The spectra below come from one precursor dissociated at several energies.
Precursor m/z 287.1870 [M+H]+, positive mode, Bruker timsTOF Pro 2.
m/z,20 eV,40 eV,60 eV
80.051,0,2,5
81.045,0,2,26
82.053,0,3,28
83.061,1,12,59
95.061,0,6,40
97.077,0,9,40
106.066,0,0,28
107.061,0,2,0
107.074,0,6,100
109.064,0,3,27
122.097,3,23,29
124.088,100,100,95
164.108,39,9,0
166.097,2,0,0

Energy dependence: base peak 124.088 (C6H10N3+) at low CE -> 107.074 (C7H9N+) at high CE.
FRAGMENTS: 164.108 C10H14NO+, 124.088 C6H10N3+, 122.097 C8H12N+, 107.074 C7H9N+, 106.066 C7H8N+, 95.061 C5H7N2+, 83.061 C4H7N2+, 82.053 C4H6N2+
FORMULA: C16H22N4O
SMILES: Cc1ccc(NC(=O)CC(C)Nc2cnn(C)c2)c(C)c1
NAME: N-(2,4-dimethylphenyl)-3-[(1-methyl-1H-pyrazol-4-yl)amino]butanamide
